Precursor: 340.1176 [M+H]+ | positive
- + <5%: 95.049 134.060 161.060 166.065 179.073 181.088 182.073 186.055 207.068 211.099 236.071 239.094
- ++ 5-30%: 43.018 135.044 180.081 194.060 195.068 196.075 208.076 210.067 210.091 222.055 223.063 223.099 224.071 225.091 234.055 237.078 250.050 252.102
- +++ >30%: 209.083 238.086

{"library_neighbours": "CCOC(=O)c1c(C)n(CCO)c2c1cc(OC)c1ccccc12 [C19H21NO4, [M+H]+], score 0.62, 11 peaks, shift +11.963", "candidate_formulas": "C19H17NO5 (-1.0 ppm), C11H19ClFN5O4 (-1.9 ppm), C12H22F5NS2 (-3.1 ppm), C10H16F3N7OS (+4.2 ppm); 35 CHNOPSFCl formulas within 5 ppm", "formula": "C19H17NO5", "fragments": "238.086 C15H12NO2+; 237.078 C15H11NO2+; 234.055 C15H8NO2+; 223.099 C15H13NO+; 43.018 C2H3O+", "class": "Benzenoids > Phenol ethers > Anisoles", "smiles": "COc1ccc(-c2noc(CC(=O)O)c2-c2ccc(OC)cc2)cc1", "name": "mofezolac", "instrument": "Orbitrap ID-X", "collision_energy": "60% (normalized)"}
